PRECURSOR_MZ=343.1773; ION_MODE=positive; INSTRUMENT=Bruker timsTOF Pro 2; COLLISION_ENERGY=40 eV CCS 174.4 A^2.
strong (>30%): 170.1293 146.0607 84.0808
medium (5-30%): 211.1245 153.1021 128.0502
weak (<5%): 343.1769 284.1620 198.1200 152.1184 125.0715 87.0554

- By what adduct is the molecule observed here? [M+H]+
- Give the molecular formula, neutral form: C18H22N4O3
- Any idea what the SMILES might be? O=C1CC(C(=O)N2CCC(N3CCNC3=O)CC2)c2ccccc2N1
- Name: 4-[4-(2-oxoimidazolidin-1-yl)piperidine-1-carbonyl]-1,2,3,4-tetrahydroquinolin-2-one
